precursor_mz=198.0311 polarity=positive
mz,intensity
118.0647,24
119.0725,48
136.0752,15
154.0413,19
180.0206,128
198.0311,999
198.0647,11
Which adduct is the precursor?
[M+H]+
So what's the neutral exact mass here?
197.0244
Possible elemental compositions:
C4H9Cl2N5 (+1.6 ppm), C5H6F3N3S (+1.9 ppm), C9H8ClNO2 (-2.7 ppm); 5 CHNOPSFCl formulas within 5 ppm
Predicted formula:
C9H8ClNO2
Assign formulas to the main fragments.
180.0206 C9H7ClNO+, 119.0725 C8H9N+
Loss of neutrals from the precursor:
H2O (water) to 180.0206
Connectivity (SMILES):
O=C(O)c1cc2c(cc1Cl)NCC2
Instrument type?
Orbitrap ID-X
Collision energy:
NCE 20%
